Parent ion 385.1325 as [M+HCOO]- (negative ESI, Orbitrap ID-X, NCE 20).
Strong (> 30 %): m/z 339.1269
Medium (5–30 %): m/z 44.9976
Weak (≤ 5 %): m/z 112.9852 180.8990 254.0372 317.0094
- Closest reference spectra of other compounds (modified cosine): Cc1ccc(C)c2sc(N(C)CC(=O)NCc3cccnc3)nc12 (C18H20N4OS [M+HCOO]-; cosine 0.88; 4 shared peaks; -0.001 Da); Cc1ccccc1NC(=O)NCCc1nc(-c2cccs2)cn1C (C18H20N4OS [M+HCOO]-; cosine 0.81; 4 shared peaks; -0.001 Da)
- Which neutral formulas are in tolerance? C20H21ClN2O (+0.2 ppm), C12H23Cl2FN6 (-0.7 ppm), C10H21FN6O4S (+4.1 ppm); 31 CHNOPSFCl formulas within 5 ppm
- Neutral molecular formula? C20H21ClN2O
- Fragment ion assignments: 339.1269 C20H20ClN2O-
- Which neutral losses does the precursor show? CH2O2 (formic acid from the adduct) to 339.1269
- Which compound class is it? Indoles and derivatives / Indoles
- What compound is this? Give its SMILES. CC(C)C(=O)NCC(c1ccccc1Cl)c1c[nH]c2ccccc12
